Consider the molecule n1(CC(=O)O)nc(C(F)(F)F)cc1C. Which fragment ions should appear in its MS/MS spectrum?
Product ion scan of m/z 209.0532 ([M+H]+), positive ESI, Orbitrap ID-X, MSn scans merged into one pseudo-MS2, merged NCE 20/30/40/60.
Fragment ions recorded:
```
66.034 <7> C4H4N+
68.994 <6> CF3+
75.004 <3>
84.024 <4>
89.020 <5>
93.045 <5> C5H5N2+
113.040 <5>
113.051 <12> C5H6FN2+
115.035 <11>
116.030 <5> C5H4F2N+
123.035 <6> C6H4FN2+
131.041 <5> C5H5F2N2+
134.021 <15> C5H3F3N+
151.048 <6> C5H6F3N2+
163.048 <100> C6H6F3N2+
209.053 <14> C7H8F3N2O2+
```
